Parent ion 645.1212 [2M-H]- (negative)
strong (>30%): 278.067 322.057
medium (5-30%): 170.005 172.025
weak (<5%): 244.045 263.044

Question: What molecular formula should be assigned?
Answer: C12H15F2NO5S
Question: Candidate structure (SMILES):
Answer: CCN(CC(F)F)S(=O)(=O)c1ccc(C(=O)O)cc1OC
Question: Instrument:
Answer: Bruker timsTOF Pro 2
Question: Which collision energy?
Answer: 20/40/60 eV combined
Question: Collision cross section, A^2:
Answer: 232.7
